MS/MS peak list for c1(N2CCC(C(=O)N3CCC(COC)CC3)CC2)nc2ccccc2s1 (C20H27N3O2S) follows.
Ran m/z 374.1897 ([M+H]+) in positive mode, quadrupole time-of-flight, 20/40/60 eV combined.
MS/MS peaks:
small peaks (≤ 5 %): 98.0972 [C6H12N+] 136.0220 [C7H6NS+] 224.1650 [C13H22NO2+]
mid-size peaks (5–30 %): 189.0486 [C10H9N2S+] 217.0805 [C12H13N2S+] 245.0752 [C13H13N2OS+]
big peaks (> 30 %): 163.0333 [C8H7N2S+] 374.1919 [C20H28N3O2S+]
